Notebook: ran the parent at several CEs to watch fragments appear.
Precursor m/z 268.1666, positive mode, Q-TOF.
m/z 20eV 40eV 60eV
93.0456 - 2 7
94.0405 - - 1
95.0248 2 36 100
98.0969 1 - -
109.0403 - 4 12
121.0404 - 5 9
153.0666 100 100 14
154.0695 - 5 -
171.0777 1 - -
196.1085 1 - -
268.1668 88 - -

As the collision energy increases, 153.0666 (C7H9N2O2+) gives way to 95.0248 (C4H3N2O+) as the dominant ion.
1. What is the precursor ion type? [M+H]+
2. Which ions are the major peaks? 153.0666 C7H9N2O2+; 109.0403 C5H5N2O+; 95.0248 C4H3N2O+
3. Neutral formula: C13H21N3O3
4. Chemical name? 4-[1-(2-methoxyethyl)-1H-pyrazole-3-carbonyl]-6-methyl-1,4-oxazepane
5. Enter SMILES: COCCn1ccc(C(=O)N2CCOCC(C)C2)n1
